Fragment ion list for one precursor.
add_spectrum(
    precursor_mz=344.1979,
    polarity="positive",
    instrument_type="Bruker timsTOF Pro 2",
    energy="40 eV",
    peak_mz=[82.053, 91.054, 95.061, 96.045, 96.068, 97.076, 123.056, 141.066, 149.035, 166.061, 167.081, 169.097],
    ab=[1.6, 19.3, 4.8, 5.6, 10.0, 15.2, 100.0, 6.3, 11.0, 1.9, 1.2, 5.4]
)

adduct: [M+H]+
formula: C19H25N3O3
groups: ester; urea; benzene ring
smiles: CCOC(=O)c1cc(NC(=O)NC(C)CCc2ccccc2)cn1C
